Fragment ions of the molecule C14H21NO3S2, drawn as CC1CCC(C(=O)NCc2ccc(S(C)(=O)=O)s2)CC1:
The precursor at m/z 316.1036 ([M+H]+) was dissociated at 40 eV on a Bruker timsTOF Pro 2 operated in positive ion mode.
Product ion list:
Masse 85.0114 Int. 6, Masse 97.1018 Int. 17, Masse 111.9984 Int. 3, Masse 112.0221 Int. 2, Masse 113.0063 Int. 100, Masse 174.9889 Int. 10
Ion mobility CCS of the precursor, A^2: 182.0
